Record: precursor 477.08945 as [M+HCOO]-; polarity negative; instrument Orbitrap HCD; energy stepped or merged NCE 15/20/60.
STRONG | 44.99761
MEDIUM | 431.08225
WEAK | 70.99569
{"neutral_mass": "432.0911", "formula": "C21H21ClN2O4S", "fragments": "431.08225 C21H20ClN2O4S-", "neutral_losses": "CH2O2 (formic acid from the adduct) to 431.08225", "groups": "amide, methoxy, benzene ring, thiazole, aryl chloride", "smiles": "COc1cc(C(=O)NCCc2csc(-c3ccc(Cl)cc3)n2)cc(OC)c1OC"}
